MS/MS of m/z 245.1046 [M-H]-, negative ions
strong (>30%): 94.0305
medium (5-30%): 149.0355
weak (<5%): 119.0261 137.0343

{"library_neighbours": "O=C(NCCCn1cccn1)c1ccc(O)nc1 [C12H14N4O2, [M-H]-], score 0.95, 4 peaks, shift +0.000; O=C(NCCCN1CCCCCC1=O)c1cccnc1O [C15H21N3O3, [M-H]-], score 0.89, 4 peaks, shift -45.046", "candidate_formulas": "C12H14N4O2 (+0.8 ppm), C7H17F3N4S (-2.9 ppm), C9H18ClF3N2 (+3.3 ppm); 11 CHNOPSFCl formulas within 10 ppm", "formula": "C12H14N4O2", "fragments": "149.0355 C7H5N2O2-; 94.0305 C5H4NO-", "smiles": "O=C(NCCCn1ccnc1)c1ccc(O)nc1", "instrument": "Bruker timsTOF Pro 2", "collision_energy": "40 eV", "ccs": "164.5"}
